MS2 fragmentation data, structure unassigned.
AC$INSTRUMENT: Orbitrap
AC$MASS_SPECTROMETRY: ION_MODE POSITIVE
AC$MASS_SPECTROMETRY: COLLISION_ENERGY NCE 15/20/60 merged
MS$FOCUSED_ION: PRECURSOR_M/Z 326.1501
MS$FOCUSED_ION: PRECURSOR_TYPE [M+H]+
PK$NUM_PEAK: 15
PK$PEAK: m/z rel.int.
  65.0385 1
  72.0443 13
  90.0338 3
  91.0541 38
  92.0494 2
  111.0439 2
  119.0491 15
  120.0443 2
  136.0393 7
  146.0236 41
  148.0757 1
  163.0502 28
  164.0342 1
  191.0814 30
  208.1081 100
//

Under [M+H]+, neutral M equals 326.1501 - 1.0073 = 325.1428 Da.
Mass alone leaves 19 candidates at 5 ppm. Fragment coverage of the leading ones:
C18H19N3O3 +0.6 ppm, 100%
C15H20FN3O4 -3.0 ppm, 100%
C12H20N7O2P +3.7 ppm, 100%
Tie-break: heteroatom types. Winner C18H19N3O3 (+0.6 ppm, RDBE 11); runner-up C15H20FN3O4 needs more element kinds.
Major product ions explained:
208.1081 C10H14N3O2+, loss of C8H6O
191.0814 C10H11N2O2+, loss of C8H9NO
163.0502 C8H7N2O2+, loss of C10H13NO
146.0236 C8H4NO2+, loss of C10H16N2O
119.0491 C8H7O+, loss of C10H13N3O2
91.0541 C7H7+, loss of C11H13N3O3; benzyl/tropylium
72.0443 C3H6NO+, loss of C15H14N2O2
In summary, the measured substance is CN(C)C(=O)c1cccc(NC(=O)NC2COc3ccccc32)c1, of composition C18H19N3O3.
